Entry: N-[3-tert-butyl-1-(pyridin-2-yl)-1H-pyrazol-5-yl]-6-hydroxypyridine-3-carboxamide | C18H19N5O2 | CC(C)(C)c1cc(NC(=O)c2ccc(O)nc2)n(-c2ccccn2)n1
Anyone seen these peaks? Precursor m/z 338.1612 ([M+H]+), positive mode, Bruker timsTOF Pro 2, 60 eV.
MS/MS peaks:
peaks <- data.frame(masses = c(122.0244, 94.0294, 161.0833, 201.1144, 78.0347, 227.0938, 217.1461),
  heights = c(100, 61, 37, 19, 11, 9, 7),
  assignment = c("C6H4NO2+", "C5H4NO+", "C8H9N4+", "C11H13N4+", "C5H4N+", "C12H11N4O+", "C12H17N4+"))
